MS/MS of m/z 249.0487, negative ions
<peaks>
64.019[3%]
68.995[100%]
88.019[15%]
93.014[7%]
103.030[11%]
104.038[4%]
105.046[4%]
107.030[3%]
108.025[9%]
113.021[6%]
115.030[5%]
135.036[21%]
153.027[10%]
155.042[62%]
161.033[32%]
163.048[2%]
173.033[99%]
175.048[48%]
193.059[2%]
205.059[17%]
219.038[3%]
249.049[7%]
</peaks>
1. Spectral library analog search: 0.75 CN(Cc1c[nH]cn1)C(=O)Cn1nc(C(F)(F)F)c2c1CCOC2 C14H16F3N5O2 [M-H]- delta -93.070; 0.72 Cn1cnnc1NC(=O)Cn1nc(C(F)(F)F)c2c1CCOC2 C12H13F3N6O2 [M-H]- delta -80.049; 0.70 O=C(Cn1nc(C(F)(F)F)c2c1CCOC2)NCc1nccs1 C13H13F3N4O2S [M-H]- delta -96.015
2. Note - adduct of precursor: [M-H]-
3. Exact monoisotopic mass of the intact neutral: 250.0565
4. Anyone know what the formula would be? C9H9F3N2O3
5. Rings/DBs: 5
6. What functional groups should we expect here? carboxylic acid; pyrazole; trifluoromethyl
7. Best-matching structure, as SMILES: O=C(O)Cn1nc(C(F)(F)F)c2c1CCOC2
8. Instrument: Orbitrap ID-X, MSn scans merged into one pseudo-MS2
9. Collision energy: stepped or merged NCE 20/30/40/60
